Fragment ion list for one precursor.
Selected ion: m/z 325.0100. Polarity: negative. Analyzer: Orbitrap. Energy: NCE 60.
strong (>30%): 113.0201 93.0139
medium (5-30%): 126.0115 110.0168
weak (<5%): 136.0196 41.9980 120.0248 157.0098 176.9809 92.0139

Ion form [M-H]-; neutral M computed as 325.0100 + 1.0073 = 326.0173.
Elemental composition C13H8F2N2O4S (0.0 ppm, RDBE 10), picked from 57 formulas within 5 ppm.
The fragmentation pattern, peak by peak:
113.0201 C6H3F2-, loss of C7H4N2O4S
93.0139 C6H2F-, loss of C7H5FN2O4S
Taken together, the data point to 2,4-DIFLUORO-N-[3-(FURAN-3-YL)-1,2-OXAZOL-5-YL]BENZENE-1-SULFONAMIDE (C13H8F2N2O4S; O=S(=O)(Nc1cc(-c2ccoc2)no1)c1ccc(F)cc1F).
